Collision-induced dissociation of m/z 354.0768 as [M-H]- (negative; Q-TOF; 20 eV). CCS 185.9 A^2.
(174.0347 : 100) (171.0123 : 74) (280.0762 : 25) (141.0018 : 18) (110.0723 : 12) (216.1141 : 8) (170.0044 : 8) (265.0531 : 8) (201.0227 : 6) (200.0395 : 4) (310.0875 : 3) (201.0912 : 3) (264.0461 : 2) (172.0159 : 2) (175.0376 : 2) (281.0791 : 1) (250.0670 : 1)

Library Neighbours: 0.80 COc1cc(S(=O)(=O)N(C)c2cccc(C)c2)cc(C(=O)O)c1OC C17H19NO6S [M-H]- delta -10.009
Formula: C14H17N3O6S
Smiles: COc1cc(S(=O)(=O)N(C)c2ccn(C)n2)cc(C(=O)O)c1OC
